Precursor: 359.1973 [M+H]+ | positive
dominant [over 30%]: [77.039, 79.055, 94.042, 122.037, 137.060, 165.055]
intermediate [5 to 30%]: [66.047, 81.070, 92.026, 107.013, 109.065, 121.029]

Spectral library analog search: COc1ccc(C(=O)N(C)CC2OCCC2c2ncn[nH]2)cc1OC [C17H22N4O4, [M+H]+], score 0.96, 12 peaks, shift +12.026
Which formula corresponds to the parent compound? C20H26N2O4
Any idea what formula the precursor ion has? C20H27N2O4+
Which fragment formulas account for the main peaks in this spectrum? 165.055 C9H9O3+; 137.060 C8H9O2+; 122.037 C7H6O2+; 121.029 C7H5O2+; 109.065 C7H9O+; 94.042 C6H6O+; 79.055 C6H7+; 77.039 C6H5+
Best-matching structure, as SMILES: c1cc(C(CNC(=O)c2ccc(OC)c(OC)c2)N(C)C)ccc1OC
Which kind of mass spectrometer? Bruker timsTOF Pro 2
CE: 60 eV
Collision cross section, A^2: 194.7
